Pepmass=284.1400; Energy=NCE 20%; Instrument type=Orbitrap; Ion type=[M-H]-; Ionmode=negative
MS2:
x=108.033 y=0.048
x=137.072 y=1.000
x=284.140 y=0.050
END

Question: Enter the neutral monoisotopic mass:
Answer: 285.1477
Question: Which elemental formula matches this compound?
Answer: C16H19N3O2
Question: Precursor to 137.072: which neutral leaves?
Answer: C9H9NO
Question: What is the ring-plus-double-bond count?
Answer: 9
Question: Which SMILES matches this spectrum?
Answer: CCn1cc(NC(=O)NC(C)c2ccccc2)ccc1=O
